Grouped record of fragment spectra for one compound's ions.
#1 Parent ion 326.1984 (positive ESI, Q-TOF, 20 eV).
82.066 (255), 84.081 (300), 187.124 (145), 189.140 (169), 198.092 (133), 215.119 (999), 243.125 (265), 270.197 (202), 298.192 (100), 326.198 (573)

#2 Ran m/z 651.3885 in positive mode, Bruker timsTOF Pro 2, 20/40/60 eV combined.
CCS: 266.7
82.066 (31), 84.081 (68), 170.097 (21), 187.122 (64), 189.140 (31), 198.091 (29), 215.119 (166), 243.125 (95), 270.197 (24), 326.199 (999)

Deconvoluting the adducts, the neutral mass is 325.1911 from 326.1984 as [M+H]+, 325.1906 from 651.3885 as [2M+H]+.
Q: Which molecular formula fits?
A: C18H23N5O
Q: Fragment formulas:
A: from the [2M+H]+ precursor, 326.199 C18H24N5O+, 243.125 C13H15N4O+, 84.081 C5H10N+, 82.066 C5H8N+
Q: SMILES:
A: Cc1cccc2c1CCN2C(=O)c1nnn(C2CCNCC2)c1C
